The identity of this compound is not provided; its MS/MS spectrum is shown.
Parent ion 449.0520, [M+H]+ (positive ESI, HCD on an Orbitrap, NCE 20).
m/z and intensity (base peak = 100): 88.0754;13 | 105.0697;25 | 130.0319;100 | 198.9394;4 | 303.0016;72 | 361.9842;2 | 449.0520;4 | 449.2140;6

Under [M+H]+, neutral M equals 449.0520 - 1.0073 = 448.0447 Da.
The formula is C20H21BrN2O3S (-2.0 ppm, RDBE 11).
Fragment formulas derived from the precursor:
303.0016 C15H12BrO2+, loss of C5H10N2OS
198.9394 C7H4BrO2+, loss of C13H18N2OS
130.0319 C5H8NOS+, loss of C15H14BrNO2
105.0697 C8H9+, loss of C12H13BrN2O3S
88.0754 C4H10NO+, loss of C16H12BrNO2S
Fragment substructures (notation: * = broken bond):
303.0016 *C(=O)c1ccc(OCCc2ccccc2)c(Br)c1
198.9394 *Oc1ccc(C(*)=O)cc1Br
130.0319 *C(=S)N1CCOCC1
105.0697 *CCc1ccccc1
Output: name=3-bromo-N-(4-morpholinylcarbothioyl)-4-(2-phenylethoxy)benzamide; formula=C20H21BrN2O3S; smiles=O=C(NC(=S)N1CCOCC1)c1ccc(OCCc2ccccc2)c(Br)c1
